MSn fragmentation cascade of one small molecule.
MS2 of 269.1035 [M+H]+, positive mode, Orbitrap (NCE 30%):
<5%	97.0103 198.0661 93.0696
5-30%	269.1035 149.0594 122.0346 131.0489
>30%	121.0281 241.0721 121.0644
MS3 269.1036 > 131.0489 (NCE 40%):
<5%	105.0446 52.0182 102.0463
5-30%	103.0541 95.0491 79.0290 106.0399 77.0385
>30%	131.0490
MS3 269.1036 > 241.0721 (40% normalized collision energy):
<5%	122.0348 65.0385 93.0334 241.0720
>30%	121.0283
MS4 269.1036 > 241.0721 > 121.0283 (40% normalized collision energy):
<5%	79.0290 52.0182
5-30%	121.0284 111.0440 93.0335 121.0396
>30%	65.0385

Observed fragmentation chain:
C14H13N4O2+ -(C2H4)-> C12H9N4O2+
{"formula": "C14H12N4O2", "smiles": "CCOc1ccccc1-c1nc(-c2ccncn2)no1"}
